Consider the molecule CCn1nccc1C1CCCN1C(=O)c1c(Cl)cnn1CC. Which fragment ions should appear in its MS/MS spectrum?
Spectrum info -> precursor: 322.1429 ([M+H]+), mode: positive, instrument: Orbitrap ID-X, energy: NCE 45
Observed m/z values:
Major, 30-100%: 157.016 [C6H6ClN2O+]
Moderate, 5-30%: 149.107 [C9H13N2+],121.076 [C7H9N2+],97.076 [C5H9N2+],128.985 [C4H2ClN2O+]
Minor, 0-5%: 69.044 [C3H5N2+],226.075 [C10H13ClN3O+],146.996
